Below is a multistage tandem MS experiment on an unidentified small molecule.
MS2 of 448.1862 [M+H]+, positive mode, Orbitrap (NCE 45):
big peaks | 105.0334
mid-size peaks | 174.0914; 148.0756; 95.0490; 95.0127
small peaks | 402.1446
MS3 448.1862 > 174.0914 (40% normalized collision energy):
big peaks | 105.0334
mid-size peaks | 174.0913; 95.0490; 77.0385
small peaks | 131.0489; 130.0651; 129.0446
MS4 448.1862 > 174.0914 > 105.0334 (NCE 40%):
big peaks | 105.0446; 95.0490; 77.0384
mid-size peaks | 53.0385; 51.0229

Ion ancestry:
C25H26N3O5+ -(C14H14N2O4)-> C11H12NO+ -(C4H7N)-> C7H5O+
{"formula": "C25H25N3O5", "smiles": "CCOC(=O)c1ccc(N2CCN(C(=O)c3ccccc3)CC2)c(NC(=O)c2ccco2)c1"}
